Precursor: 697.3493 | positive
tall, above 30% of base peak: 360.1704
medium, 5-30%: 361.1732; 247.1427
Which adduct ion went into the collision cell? [2M+Na]+
Formula: C17H24FN3O3
Determine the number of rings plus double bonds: 7
Substructures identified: amide; methoxy; tertiary amine; pyridine; piperidine; pyrrolidine; aryl fluoride
Translate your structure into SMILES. COC1CC(C(=O)N2CCC(Oc3ncccc3F)CC2)N(C)C1
Name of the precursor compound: 3-fluoro-2-({1-[(2S,4S)-4-methoxy-1-methylpyrrolidine-2-carbonyl]piperidin-4-yl}oxy)pyridine
Instrument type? Bruker timsTOF Pro 2
Collision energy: stepped 20/40/60 eV
CCS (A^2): 273.1
